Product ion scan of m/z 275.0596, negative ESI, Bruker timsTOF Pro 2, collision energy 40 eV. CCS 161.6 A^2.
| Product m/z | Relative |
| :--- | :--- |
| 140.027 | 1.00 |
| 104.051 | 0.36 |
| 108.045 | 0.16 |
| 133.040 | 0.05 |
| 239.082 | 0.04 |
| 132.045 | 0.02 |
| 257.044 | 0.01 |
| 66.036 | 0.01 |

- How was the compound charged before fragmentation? [M-H]-
- Formulas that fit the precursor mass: C14H13ClN2O2 (+1.2 ppm), C6H11F3N4O5 (-4.6 ppm), C12H17FO2S2 (+5.3 ppm), C8H18Cl2N2O4 (+9.1 ppm); 46 CHNOPSFCl formulas within 10 ppm
- So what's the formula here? C14H13ClN2O2
- Formula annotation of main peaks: 140.027 C7H7ClN-; 108.045 C6H6NO-; 104.051 C7H6N-
- Assign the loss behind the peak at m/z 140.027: C7H5NO2
- Compound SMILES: Cc1ccc(C(=O)Nc2cccc(C)c2Cl)c(=O)[nH]1
